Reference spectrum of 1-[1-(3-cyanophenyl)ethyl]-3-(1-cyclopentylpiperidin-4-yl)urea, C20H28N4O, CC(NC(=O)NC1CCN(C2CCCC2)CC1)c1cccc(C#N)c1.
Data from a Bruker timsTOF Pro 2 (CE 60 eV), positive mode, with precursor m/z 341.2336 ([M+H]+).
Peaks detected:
84.081 : 100 C5H10N+ / 152.144 : 34 C10H18N+ / 130.065 : 34 C9H8N+ / 103.054 : 26 C8H7+ / 82.065 : 13 C5H8N+ / 69.070 : 12 C5H9+ / 127.087 : 10 C6H11N2O+ / 67.054 : 6 C5H7+ / 150.127 : 4 C10H16N+ / 77.039 : 4 C6H5+ / 104.051 : 3 C7H6N+ / 98.096 : 3 C6H12N+
